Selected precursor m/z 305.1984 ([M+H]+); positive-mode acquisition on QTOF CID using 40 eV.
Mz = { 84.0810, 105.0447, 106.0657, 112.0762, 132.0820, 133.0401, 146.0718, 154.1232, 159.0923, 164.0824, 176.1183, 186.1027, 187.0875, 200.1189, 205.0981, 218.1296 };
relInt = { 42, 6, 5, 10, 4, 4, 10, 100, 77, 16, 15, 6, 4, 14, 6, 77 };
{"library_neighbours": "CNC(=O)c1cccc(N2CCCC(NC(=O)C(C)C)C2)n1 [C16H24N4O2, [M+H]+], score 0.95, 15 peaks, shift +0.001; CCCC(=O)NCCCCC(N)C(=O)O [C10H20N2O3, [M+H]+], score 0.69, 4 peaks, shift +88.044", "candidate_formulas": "C14H29N2O3P (-1.5 ppm), C15H29ClN2O2 (-2.1 ppm), C16H24N4O2 (+3.9 ppm); 14 CHNOPSFCl formulas within 10 ppm", "formula": "C16H24N4O2", "smiles": "CCCC(=O)NC1CCCN(c2cccc(C(=O)NC)n2)C1"}
